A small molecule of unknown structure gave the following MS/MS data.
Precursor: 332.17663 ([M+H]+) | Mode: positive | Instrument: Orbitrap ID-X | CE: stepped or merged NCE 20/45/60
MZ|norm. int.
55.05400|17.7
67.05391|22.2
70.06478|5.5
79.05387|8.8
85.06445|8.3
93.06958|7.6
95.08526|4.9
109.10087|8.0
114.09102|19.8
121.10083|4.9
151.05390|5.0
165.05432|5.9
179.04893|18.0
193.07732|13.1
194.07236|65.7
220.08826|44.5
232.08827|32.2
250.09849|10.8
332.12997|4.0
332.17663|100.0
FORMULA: C18H22FN3O2
NAME: 8-fluoro-7-methoxy-N-{6-oxaspiro[4.5]decan-9-yl}quinazolin-4-amine
SMILES: COc1ccc2c(NC3CCOC4(CCCC4)C3)ncnc2c1F
